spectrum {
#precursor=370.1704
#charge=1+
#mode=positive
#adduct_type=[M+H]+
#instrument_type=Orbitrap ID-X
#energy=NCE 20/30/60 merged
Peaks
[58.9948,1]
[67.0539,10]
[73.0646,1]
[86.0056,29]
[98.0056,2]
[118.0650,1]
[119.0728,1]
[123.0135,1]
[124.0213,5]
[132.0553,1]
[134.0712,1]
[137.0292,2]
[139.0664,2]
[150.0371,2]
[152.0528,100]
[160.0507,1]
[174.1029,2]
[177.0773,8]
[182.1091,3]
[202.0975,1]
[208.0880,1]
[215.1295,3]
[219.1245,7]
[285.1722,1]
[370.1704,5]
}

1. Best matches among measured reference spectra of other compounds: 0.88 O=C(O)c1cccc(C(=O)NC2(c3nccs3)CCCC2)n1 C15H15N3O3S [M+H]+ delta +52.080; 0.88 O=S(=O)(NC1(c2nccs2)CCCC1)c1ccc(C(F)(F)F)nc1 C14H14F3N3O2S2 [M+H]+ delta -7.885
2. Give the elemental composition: C19H23N5OS
3. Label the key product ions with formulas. 219.1245 C11H15N4O+, 177.0773 C8H9N4O+, 152.0528 C8H10NS+, 86.0056 C3H4NS+, 67.0539 C5H7+
4. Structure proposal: Cc1cc(C(=O)NC2(c3nccs3)CCCC2)c2cnn(C(C)C)c2n1
